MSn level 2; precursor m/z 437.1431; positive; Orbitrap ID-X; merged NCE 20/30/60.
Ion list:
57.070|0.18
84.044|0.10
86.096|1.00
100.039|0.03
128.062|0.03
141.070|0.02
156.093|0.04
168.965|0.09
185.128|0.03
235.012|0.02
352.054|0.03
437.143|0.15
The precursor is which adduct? [M+H]+
Deduce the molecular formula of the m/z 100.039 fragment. C4H6NO2+
Based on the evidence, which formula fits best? C21H29BrN2O3
What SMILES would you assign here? CC(C)CN1CC(C(=O)NCC2(c3ccc(Br)cc3)CCOCC2)CC1=O
